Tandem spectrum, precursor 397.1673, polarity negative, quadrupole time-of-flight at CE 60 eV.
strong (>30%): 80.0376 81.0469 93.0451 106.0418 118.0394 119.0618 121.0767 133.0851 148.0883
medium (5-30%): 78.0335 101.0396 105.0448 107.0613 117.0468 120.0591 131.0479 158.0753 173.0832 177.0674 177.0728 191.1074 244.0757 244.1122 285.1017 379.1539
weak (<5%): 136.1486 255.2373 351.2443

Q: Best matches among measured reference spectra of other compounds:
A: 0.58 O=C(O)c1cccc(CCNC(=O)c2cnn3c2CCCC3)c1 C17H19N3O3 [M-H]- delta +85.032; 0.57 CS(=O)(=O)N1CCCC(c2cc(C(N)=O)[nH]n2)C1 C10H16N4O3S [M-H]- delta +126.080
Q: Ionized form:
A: [M-H]-
Q: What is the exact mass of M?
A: 398.1743
Q: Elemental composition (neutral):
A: C24H22N4O2
Q: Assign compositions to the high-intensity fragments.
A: 148.0883 C8H10N3-; 121.0767 C7H9N2-; 93.0451 C5H5N2-
Q: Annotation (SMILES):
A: NC(=O)c1cc(C2CCCN(C(=O)c3ccc(C#Cc4ccccc4)cc3)C2)n[nH]1
